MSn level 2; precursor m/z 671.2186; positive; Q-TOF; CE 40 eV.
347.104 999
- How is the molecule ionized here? [2M+Na]+
- Neutral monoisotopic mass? 324.1144
- Which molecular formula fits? C15H20N2O4S
- Degree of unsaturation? 7
